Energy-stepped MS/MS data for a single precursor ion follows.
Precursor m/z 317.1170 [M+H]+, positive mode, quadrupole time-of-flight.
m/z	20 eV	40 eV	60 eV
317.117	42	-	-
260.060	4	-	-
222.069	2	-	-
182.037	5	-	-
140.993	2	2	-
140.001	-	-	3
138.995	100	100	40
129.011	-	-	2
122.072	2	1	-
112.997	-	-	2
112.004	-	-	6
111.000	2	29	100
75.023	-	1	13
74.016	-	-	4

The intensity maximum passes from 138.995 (C7H4ClO+) at low energy to 111.000 (C6H4Cl+) at high energy.
Major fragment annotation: 138.995 C7H4ClO+; 111.000 C6H4Cl+; 75.023 C6H3+. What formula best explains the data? C16H17ClN4O. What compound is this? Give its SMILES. CC1CN(C(=O)c2ccc(Cl)cc2)CCN1c1cnccn1.
